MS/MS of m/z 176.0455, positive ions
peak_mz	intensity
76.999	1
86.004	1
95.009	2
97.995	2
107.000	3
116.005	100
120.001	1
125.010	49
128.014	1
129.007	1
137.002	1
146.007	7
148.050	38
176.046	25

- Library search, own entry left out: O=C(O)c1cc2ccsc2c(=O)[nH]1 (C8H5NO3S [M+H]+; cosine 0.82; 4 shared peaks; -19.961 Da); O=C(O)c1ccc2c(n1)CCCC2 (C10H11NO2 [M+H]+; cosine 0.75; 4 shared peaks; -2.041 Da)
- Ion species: [M+H]+
- Theoretical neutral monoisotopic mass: 175.0382
- Which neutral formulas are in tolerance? C8H5N3O2 (+0.3 ppm), C5H9ClF3N (+3.8 ppm)
- Deduce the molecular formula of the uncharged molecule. C8H5N3O2
- Instrument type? Orbitrap ID-X
- CE: NCE 20%
